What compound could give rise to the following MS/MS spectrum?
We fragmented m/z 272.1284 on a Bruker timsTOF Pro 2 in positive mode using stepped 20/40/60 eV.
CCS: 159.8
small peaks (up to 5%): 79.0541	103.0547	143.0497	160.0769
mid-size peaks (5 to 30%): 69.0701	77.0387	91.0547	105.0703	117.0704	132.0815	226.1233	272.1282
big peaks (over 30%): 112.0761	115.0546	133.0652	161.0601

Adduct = [M+H]+
Formula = C16H17NO3
Smiles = C1=CCC(C(=O)NC2CC(C(=O)O)c3ccccc32)C1
